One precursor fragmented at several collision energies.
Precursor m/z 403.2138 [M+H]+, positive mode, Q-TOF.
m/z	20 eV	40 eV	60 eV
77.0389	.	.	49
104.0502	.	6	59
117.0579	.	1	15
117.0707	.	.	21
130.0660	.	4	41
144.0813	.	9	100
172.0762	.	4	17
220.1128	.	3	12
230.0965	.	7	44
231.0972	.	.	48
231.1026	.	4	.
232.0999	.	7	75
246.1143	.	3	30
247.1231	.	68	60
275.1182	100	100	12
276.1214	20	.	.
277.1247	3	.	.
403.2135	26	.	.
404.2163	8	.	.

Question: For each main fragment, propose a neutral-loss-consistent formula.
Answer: 275.1182 C18H15N2O+; 247.1231 C17H15N2+; 246.1143 C17H14N2+; 232.0999 C16H12N2+; 230.0965 C17H12N+; 77.0389 C6H5+
Question: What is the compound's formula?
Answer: C24H26N4O2
Question: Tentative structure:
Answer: Cc1ccc(-c2nn(-c3ccccc3)cc2C(=O)N2CCC(C(N)=O)CC2)c(C)c1
